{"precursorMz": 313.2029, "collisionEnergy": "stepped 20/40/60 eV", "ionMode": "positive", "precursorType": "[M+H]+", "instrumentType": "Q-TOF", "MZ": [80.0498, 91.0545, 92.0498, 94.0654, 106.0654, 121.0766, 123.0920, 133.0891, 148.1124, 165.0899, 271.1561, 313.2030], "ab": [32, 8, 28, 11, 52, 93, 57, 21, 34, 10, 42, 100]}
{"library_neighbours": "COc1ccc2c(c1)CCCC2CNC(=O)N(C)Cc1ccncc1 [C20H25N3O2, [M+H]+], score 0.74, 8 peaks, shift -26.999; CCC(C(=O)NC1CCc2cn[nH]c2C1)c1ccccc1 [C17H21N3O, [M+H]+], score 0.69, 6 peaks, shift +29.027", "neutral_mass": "312.1950", "formula": "C18H24N4O", "precursor_ion": "C18H25N4O+", "smiles": "CC(C)Nc1cccc(CNC(=O)N(C)Cc2ccncc2)c1"}
